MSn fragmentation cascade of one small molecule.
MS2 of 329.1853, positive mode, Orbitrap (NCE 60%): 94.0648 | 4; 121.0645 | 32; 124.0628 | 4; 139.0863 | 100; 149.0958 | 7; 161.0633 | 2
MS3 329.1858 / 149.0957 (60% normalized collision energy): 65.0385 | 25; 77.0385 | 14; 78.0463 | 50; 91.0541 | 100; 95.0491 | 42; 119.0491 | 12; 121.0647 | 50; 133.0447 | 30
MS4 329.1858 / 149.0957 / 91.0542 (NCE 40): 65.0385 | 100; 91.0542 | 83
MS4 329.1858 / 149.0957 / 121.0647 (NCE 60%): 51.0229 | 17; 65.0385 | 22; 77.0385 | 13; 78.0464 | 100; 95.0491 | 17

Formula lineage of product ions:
C19H25N2O3+, minus C9H12N2O2 gives C10H13O+, minus C3H6O gives C7H7+
C19H25N2O3+, minus C9H12N2O2 gives C10H13O+, minus C2H4 gives C8H9O+
1. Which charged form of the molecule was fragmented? [M+H]+
2. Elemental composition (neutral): C19H24N2O3
3. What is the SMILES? CCC(CC(=O)Nc1c(C)ccn(C)c1=O)c1ccc(OC)cc1
